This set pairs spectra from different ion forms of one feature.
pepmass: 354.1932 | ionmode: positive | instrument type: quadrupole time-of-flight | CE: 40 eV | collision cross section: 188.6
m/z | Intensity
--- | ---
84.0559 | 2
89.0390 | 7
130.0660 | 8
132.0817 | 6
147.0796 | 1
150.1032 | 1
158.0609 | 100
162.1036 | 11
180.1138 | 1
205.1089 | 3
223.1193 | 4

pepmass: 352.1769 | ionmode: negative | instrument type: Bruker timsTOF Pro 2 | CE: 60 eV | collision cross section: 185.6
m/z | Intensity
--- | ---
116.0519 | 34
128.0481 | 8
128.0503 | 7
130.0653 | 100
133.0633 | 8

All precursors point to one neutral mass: 353.1859 from 354.1932 as [M+H]+; 353.1842 from 352.1769 as [M-H]-.
1. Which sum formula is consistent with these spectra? C19H23N5O2
2. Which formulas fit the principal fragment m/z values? from the [M+H]+ precursor, 223.1193 C10H15N4O2+, 162.1036 C9H12N3+, 158.0609 C10H8NO+, 132.0817 C9H10N+, 130.0660 C9H8N+
3. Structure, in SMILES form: Cn1cnnc1C1CC(O)C(CNC(=O)c2cc3ccccc3n2C)C1
